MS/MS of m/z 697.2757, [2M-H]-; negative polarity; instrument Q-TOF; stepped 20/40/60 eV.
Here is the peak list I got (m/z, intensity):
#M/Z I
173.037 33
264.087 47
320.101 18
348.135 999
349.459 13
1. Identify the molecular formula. C20H19N3O3
2. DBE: 13
3. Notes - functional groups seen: amide, lactam, benzene ring
4. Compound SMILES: O=C1CCc2cc(C(=O)Nc3cccc(C(=O)NC4CC4)c3)ccc2N1
